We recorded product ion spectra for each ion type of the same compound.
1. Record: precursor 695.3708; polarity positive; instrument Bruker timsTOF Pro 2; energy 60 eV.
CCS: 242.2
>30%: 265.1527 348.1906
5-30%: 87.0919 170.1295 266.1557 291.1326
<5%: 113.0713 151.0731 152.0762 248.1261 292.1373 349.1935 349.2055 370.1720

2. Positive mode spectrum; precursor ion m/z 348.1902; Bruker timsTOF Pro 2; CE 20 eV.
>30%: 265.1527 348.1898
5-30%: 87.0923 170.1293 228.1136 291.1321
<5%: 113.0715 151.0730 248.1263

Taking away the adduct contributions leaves 347.1818 from 695.3708 as [2M+H]+; 347.1829 from 348.1902 as [M+H]+.
{"formula": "C16H24F3N3O2", "fragments": "from the [M+H]+ precursor, 291.1321 C13H18F3N2O2+, 265.1527 C12H20F3N2O+, 170.1293 C8H16N3O+, 87.0923 C4H11N2+", "smiles": "O=C(NC1CC1)NC1CCN(C(=O)C2CCCC(C(F)(F)F)C2)C1"}
